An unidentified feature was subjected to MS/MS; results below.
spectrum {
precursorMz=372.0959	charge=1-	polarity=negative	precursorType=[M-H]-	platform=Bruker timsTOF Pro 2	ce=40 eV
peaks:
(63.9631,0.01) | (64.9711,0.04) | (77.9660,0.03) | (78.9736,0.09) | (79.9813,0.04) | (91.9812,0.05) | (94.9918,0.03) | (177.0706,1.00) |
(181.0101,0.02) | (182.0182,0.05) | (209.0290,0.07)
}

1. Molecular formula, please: C16H21ClFN3O2S
2. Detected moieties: sulfonamide, benzene ring, indole, aryl fluoride, aryl chloride
3. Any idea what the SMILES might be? O=S(=O)(NCCc1c[nH]c2cc(F)c(Cl)cc12)N1CCCCCC1
